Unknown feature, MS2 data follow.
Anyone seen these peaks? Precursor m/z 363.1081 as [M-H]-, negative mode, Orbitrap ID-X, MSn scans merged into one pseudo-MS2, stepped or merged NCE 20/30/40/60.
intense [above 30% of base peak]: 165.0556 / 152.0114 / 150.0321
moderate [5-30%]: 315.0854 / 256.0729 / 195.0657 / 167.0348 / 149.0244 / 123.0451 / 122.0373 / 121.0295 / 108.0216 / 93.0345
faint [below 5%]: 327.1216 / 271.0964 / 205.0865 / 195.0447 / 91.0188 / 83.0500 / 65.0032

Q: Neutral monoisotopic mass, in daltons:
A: 364.1158
Q: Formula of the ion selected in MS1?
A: C18H19O8-
Q: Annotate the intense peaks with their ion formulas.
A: 167.0348 C8H7O4-; 165.0556 C9H9O3-; 152.0114 C7H4O4-; 150.0321 C8H6O3-; 108.0216 C6H4O2-
Q: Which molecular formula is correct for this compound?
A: C18H20O8
Q: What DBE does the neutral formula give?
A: 9
Q: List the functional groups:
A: carboxylic acid, alcohol, methoxy, benzene ring
Q: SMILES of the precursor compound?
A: COc1cc(C(=O)O)ccc1Oc1ccc(C(O)C(O)CO)cc1OC
